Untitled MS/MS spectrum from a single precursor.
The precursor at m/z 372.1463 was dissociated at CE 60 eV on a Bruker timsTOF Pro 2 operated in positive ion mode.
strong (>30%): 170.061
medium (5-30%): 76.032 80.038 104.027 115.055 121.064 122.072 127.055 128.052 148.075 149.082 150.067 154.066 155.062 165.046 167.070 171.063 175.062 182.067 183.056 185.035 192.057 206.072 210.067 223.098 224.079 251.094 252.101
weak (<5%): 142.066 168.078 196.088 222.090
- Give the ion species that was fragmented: [M+H]+
- Provide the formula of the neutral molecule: C21H17N5O2
- Proposed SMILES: Cc1nc2ccc(NC(=O)c3cccc(C(=O)Nc4ccccc4)c3)cn2n1
- Assigned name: N1-{2-methyl-[1,2,4]triazolo[1,5-a]pyridin-6-yl}-N3-phenylbenzene-1,3-dicarboxamide
